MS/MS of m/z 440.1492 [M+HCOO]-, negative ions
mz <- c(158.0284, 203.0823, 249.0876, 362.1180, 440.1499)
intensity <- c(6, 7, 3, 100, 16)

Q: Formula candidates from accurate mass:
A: C18H25N3O5S (-1.3 ppm), C11H28ClFN5O5P (+2.4 ppm), C13H28F2NO8P (-2.7 ppm), C21H27ClFNOS (+6.1 ppm); 120 CHNOPSFCl formulas within 10 ppm
Q: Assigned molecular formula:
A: C18H25N3O5S
Q: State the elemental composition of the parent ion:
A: C19H26N3O7S-
Q: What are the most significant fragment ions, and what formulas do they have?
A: 362.1180 C17H20N3O4S-, 203.0823 C11H11N2O2-, 158.0284 C6H8NO2S-
Q: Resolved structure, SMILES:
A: O=S1(=O)CC(OC)C2CN(C(=O)NCCc3cccc(C(=O)NC)c3)CC21
Q: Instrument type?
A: Bruker timsTOF Pro 2
Q: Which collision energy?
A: 20 eV
Q: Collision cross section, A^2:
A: 191.9
